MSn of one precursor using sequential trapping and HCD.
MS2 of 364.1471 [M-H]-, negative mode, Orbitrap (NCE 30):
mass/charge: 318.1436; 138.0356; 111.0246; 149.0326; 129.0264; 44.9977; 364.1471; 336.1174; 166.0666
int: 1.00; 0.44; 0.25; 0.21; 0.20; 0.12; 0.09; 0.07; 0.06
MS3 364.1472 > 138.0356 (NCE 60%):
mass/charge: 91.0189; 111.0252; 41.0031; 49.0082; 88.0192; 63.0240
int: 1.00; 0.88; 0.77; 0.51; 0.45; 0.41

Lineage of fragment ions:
C21H19FN3O2- -(C14H14N2O)-> C7H5FNO-
1. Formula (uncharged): C21H20FN3O2
2. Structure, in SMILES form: Cc1nn(CC(=O)NC2CCOc3ccc(F)cc32)cc1-c1ccccc1
